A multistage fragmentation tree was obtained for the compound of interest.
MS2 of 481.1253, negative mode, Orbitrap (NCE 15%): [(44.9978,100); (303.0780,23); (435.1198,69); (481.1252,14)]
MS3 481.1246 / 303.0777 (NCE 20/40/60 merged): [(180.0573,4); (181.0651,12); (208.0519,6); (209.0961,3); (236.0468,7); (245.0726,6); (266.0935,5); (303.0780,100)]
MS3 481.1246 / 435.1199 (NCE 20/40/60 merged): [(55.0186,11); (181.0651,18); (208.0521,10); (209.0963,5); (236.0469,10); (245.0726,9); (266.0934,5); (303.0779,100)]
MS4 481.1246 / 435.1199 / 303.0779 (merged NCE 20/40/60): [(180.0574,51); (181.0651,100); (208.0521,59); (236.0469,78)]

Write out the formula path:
C23H26ClO9-, minus C6H10O6 gives C17H16ClO3-
C23H26ClO9-, minus CH2O2 gives C22H24ClO7-, minus C5H8O4 gives C17H16ClO3-
Adduct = [M+HCOO]-
Formula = C22H25ClO7
Smiles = CCOc1ccc(Cc2cc(C34OCC(CO)(O3)C(O)C(O)C4O)ccc2Cl)cc1
Name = Ertugliflozin
